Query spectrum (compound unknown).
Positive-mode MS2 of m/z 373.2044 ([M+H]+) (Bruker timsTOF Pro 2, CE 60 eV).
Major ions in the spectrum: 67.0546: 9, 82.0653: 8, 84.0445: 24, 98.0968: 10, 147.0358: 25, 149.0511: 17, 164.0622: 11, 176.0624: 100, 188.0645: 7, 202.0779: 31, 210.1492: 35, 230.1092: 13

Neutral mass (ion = [M+H]+): 373.2044 - 1.0073 = 372.1971 Da.
My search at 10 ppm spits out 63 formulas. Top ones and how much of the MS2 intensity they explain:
C21H29N2O2P +1.2 ppm, 100%
C20H25FN4O2 +2.6 ppm, 100%
C12H24N10O4 -2.9 ppm, 90%
Equal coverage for C20H25FN4O2 and C21H29N2O2P in the MS/MS; the formula we report is C20H25FN4O2 (+2.6 ppm, RDBE 10).
What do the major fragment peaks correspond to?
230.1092 C13H13FN3+, loss of C7H13NO2
210.1492 C12H20NO2+, loss of C8H6FN3
202.0779 C11H9FN3+, loss of C9H17NO2
176.0624 C9H7FN3+, loss of C11H19NO2
164.0622 C8H7FN3+, loss of C12H19NO2
149.0511 C8H6FN2+, loss of C12H20N2O2
147.0358 C8H4FN2+, loss of C12H22N2O2
98.0968 C6H12N+, loss of C14H14FN3O2
84.0445 C4H6NO+, loss of C16H20FN3O
Give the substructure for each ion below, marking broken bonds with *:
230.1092 *C1CCN(c2ncnc3cccc(F)c23)CC1
210.1492 *CCC(CC*)C(=O)N1CC(C)OC(C)C1
164.0622 *N(*)c1ncnc2cccc(F)c12
149.0511 *c1ncnc2cccc(F)c12
The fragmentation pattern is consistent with CC1CN(C(=O)C2CCN(c3ncnc4cccc(F)c34)CC2)CC(C)O1, formula C20H25FN4O2.
